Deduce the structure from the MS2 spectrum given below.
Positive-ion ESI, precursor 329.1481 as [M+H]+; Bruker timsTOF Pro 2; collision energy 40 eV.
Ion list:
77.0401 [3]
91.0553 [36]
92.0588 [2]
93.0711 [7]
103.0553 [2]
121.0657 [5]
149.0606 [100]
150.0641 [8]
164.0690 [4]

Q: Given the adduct [M+H]+, what is the neutral mass? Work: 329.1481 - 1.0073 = 328.1408 Da.
Accurate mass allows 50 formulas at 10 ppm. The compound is C16H19F3N2O2 (+2.9 ppm, 7 rings plus double bonds).
Breaking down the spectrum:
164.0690 C7H9F3N+, loss of C9H11NO2
149.0606 C9H9O2+, loss of C7H11F3N2
Substructures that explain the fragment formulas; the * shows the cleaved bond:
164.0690 *CC12CNCC1(C(F)(F)F)C2
149.0606 *C(=O)c1cccc(OC)c1C
The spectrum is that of rac-3-methoxy-2-methyl-N-{[(1R,5S)-5-(trifluoromethyl)-3-azabicyclo[3.1.0]hexan-1-yl]methyl}benzamide, C16H19F3N2O2, SMILES c1(C)c(OC)cccc1C(=O)NCC12CNCC1(C(F)(F)F)C2.
